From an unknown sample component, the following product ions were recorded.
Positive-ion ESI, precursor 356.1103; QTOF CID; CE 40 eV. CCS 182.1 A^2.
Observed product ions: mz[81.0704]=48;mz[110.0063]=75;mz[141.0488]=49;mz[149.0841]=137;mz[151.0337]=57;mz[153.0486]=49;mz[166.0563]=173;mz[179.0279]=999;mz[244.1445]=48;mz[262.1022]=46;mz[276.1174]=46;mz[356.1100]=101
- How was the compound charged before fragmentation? [M+H]+
- Precursor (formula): C15H22N3O3S2+
- What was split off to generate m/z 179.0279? C7H15NO2S
- Provide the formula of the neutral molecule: C15H21N3O3S2
- Name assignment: 1-{1,3-dimethyl-1H-thieno[2,3-c]pyrazole-5-carbonyl}-2-(methanesulfonylmethyl)piperidine
- Compound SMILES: C(C1CCCCN1C(=O)c1cc2c(C)nn(C)c2s1)S(C)(=O)=O
